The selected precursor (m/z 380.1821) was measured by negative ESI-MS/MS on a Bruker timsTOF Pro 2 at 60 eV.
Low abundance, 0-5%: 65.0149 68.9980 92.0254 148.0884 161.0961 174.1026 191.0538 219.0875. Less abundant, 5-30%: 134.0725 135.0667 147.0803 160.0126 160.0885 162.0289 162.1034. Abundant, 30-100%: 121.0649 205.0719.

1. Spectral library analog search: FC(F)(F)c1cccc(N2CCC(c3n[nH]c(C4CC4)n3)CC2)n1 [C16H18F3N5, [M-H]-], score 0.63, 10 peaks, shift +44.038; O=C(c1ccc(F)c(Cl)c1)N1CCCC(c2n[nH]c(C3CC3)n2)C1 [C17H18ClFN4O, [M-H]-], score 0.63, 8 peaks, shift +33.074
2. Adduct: [M-H]-
3. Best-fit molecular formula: C17H22F3N7
4. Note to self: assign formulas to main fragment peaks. 205.0719 C7H8F3N4-, 162.1034 C9H12N3-, 162.0289 C5H3F3N3-, 160.0126 C5HF3N3-, 134.0725 C7H8N3-
5. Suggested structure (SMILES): CN(C)c1cc(C(F)(F)F)nc(N2CCCC(c3n[nH]c(C4CC4)n3)C2)n1
